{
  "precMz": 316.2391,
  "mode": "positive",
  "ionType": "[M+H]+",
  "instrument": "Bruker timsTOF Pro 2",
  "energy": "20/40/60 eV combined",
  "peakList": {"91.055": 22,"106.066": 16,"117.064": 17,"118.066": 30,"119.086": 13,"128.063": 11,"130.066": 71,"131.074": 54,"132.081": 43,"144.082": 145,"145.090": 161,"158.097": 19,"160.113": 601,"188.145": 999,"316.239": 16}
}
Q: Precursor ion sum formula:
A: C19H30N3O+
Q: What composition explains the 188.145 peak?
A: C13H18N+
Q: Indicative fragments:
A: 91.055 = benzyl/tropylium
Q: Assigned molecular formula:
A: C19H29N3O
Q: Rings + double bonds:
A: 7
Q: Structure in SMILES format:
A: N1(Cc2ccccc2NC(C)C2CCC2)CCCC(C(N)=O)C1
